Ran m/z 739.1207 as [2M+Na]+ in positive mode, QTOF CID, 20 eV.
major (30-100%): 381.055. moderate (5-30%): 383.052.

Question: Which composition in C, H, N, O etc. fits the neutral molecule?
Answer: C17H15ClN4OS
Question: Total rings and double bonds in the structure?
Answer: 12
